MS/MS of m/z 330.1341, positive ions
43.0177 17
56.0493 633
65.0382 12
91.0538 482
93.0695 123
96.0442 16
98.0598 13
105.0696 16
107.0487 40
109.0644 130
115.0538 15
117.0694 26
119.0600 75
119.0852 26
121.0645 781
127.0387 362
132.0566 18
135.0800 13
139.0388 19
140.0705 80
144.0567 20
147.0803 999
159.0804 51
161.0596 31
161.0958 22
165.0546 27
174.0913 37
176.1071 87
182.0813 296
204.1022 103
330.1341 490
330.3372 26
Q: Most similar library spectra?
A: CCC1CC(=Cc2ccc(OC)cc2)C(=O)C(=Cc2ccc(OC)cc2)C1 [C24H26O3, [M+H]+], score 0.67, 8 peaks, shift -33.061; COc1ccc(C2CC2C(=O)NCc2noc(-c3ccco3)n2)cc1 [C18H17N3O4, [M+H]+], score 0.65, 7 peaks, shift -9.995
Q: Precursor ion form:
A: [M+H]+
Q: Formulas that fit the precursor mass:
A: C11H19N7O3S (-0.6 ppm), C10H21ClFN5O4 (+0.6 ppm), C18H19NO5 (+1.5 ppm), C19H15N5O (-2.5 ppm), C16H24FNOS2 (-4.6 ppm); 21 CHNOPSFCl formulas within 5 ppm
Q: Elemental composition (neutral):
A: C18H19NO5
Q: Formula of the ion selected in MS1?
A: C18H20NO5+
Q: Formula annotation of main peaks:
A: 182.0813 C9H12NO3+; 127.0387 C6H7O3+; 121.0645 C8H9O+; 91.0538 C7H7+; 56.0493 C3H6N+
Q: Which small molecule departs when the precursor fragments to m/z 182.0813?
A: C9H8O2
Q: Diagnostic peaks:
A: 91.0538 = benzyl/tropylium
Q: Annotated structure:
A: COc1ccccc1CC(=O)N1CC(Oc2cc(C)oc(=O)c2)C1
Q: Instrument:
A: Orbitrap ID-X
Q: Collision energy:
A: NCE 20/30/60 merged
